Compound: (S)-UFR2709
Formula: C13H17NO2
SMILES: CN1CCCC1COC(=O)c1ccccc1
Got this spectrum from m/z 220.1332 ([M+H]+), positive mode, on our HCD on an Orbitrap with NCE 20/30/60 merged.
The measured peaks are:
large: 70.0650; 98.0962
medium: 42.0338; 95.0490; 105.0334; 220.1336
small: 55.0541; 56.0494
